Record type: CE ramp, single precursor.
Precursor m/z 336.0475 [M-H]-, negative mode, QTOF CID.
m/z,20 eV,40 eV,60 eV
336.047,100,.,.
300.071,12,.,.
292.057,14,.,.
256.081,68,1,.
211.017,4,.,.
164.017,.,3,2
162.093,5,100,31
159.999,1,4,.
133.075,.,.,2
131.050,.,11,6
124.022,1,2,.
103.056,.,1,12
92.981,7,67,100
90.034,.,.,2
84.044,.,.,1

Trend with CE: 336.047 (C16H15ClNO3S-) dominant early, 92.981 (C5HS-) dominant late.
1. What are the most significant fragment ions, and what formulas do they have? 300.071 C16H14NO3S-; 292.057 C15H15ClNOS-; 256.081 C15H14NOS-; 162.093 C10H12NO-; 131.050 C9H7O-; 103.056 C8H7-; 92.981 C5HS-
2. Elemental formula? C16H16ClNO3S
3. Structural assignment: C(=O)(CCc1ccc(C(=O)O)cc1)N(C)Cc1ccc(Cl)s1
